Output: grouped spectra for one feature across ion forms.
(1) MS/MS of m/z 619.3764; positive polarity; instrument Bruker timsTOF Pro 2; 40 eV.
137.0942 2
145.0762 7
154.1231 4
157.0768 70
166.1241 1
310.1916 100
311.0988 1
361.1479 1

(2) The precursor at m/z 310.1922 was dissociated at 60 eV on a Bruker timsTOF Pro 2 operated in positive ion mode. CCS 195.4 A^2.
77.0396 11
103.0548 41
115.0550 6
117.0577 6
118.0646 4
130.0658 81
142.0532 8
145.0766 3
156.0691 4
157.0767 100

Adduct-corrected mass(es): 309.1846 from 619.3764 as [2M+H]+, 309.1849 from 310.1922 as [M+H]+.
{"formula": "C19H23N3O", "fragments": "from the [2M+H]+ precursor, 310.1916 C19H24N3O+, 157.0768 C10H9N2+, 154.1231 C9H16NO+, 145.0762 C9H9N2+", "smiles": "O=C(NCc1ccc(-c2c[nH]cn2)cc1)C1CCC2(CC1)CC2"}
